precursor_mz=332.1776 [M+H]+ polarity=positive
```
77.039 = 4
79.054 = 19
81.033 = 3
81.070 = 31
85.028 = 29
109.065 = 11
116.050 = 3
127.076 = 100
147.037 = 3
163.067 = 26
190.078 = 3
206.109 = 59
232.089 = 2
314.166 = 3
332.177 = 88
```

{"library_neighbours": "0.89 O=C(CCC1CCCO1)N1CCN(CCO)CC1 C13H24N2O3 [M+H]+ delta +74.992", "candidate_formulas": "C18H22FN3O2 (+2.2 ppm), C13H22F5N3O (+6.1 ppm), C16H21F4N3 (+9.6 ppm); 36 CHNOPSFCl formulas within 10 ppm", "formula": "C18H22FN3O2", "precursor_ion": "C18H23FN3O2+", "fragments": "206.109 C11H13FN3+; 163.067 C9H8FN2+; 127.076 C7H11O2+; 109.065 C7H9O+; 85.028 C4H5O2+; 81.070 C6H9+; 79.054 C6H7+; 77.039 C6H5+", "diagnostic_ions": "77.039 = phenyl", "smiles": "N#Cc1ccc(N2CCN(C(=O)CCC3CCCO3)CC2)c(F)c1", "instrument": "Bruker timsTOF Pro 2", "collision_energy": "stepped 20/40/60 eV", "ccs": "185.2"}
